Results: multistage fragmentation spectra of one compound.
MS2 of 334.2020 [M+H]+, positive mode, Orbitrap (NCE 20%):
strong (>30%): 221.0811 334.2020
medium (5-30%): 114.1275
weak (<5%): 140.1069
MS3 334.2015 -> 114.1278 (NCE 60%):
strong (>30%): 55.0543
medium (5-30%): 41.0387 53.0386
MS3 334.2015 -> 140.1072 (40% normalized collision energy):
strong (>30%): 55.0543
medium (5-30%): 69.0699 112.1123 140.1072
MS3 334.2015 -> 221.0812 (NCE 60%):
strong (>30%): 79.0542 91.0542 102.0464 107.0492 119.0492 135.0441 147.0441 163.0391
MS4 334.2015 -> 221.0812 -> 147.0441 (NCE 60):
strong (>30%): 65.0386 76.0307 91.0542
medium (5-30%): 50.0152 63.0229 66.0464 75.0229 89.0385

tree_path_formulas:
C19H28NO4+ -(C12H12O4)-> C7H16N+
C19H28NO4+ -(C11H14O3)-> C8H14NO+
C19H28NO4+ -(C7H15N)-> C12H13O4+ -(C3H6O2)-> C9H7O2+
FORMULA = C19H27NO4
NAME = Cinoctramide
SMILES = COc1cc(C=CC(=O)N2CCCCCCC2)cc(OC)c1OC
